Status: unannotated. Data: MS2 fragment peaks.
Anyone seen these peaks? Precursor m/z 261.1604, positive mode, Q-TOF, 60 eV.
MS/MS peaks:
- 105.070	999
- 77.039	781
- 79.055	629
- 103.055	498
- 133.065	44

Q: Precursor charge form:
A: [M+H]+
Q: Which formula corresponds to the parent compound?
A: C15H20N2O2
Q: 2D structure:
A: Cc1cccc(C(=O)N2CCC(CC(N)=O)C2)c1C
